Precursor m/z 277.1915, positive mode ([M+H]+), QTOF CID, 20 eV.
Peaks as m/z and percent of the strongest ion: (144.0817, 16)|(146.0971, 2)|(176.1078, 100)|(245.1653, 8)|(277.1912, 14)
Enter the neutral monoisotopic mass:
276.1838
Molecular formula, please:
C16H24N2O2
MS2 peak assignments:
245.1653 C15H21N2O+, 176.1078 C11H14NO+, 144.0817 C10H10N+
Total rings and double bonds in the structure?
6
Proposed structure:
CCN(CC)C(=O)CN1CC(OC)Cc2ccccc21
